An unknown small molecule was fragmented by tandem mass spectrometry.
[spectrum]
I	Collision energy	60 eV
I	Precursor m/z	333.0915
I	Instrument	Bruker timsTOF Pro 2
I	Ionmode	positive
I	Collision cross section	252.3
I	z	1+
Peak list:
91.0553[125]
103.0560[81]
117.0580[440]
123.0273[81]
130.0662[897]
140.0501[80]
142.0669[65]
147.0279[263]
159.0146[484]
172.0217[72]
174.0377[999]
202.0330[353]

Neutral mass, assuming [M+H]+: 333.0915 - 1.0073 = 332.0842 Da.
Mass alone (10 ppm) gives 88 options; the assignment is C16H16N2O4S, error +3.4 ppm, RDBE 10.
Annotated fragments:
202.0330 C11H8NOS+, loss of C5H9NO3
174.0377 C10H8NS+, loss of C6H9NO4
172.0217 C10H6NS+, loss of C6H11NO4
159.0146 C9H5NS+, loss of C7H12NO4
91.0553 C7H7+, loss of C9H10N2O4S
Likely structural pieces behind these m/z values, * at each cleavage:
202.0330 *C(=O)c1csc(-c2ccc(C)cc2)n1
174.0377 *c1csc(-c2ccc(C)cc2)n1
172.0217 *c1csc(-c2ccc(C)cc2)n1
159.0146 *c1ccc(-c2nc(*)cs2)cc1
Solution: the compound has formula C16H16N2O4S and SMILES Cc1ccc(-c2nc(C(=O)N3CCOC(C(=O)O)C3)cs2)cc1.
Exact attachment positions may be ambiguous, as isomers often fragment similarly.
